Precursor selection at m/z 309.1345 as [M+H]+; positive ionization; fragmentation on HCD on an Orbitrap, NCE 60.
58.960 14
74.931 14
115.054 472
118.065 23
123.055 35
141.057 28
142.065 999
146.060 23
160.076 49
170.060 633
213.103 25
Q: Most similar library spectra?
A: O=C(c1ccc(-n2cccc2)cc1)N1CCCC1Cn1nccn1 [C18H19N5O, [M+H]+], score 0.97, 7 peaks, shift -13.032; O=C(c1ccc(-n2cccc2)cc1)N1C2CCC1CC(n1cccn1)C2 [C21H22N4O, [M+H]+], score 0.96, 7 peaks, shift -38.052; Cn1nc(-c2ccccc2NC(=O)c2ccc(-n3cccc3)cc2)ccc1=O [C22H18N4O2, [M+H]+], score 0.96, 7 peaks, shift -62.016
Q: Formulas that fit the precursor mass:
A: C17H16N4O2 (-0.3 ppm), C17H24OS2 (+1.2 ppm), C10H16N10S (-2.6 ppm); 20 CHNOPSFCl formulas within 5 ppm
Q: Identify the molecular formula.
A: C17H16N4O2
Q: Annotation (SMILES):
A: O=C(NCCn1ncccc1=O)c1ccc(-n2cccc2)cc1
